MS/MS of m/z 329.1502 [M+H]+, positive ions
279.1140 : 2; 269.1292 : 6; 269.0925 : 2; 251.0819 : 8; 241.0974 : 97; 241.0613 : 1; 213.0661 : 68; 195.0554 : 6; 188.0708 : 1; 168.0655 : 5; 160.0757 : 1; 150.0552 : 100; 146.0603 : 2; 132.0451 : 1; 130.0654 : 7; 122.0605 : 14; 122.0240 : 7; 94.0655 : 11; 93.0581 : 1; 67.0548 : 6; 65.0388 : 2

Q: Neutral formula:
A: C18H20N2O4
Q: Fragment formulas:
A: 241.0974 C14H13N2O2+; 213.0661 C12H9N2O2+; 150.0552 C8H8NO2+; 122.0605 C7H8NO+; 94.0655 C6H8N+
Q: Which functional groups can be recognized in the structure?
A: ester, amide, methoxy, benzene ring
Q: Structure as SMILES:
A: CCN(C(=O)c1coc(C2CCC2)n1)c1ccccc1C(=O)OC
Q: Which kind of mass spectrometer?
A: Bruker timsTOF Pro 2
Q: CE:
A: 40 eV
Q: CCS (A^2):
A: 175.1
